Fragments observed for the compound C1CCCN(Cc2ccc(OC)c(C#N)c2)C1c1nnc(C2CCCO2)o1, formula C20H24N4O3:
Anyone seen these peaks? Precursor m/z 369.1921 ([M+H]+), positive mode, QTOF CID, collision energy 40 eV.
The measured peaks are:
+++ above 30% of base peak: [229.1319 [C14H17N2O+], 146.0621]
++ 5-30%: [325.1999 [C19H25N4O+], 258.1804, 189.1597]
Collision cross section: 208.2
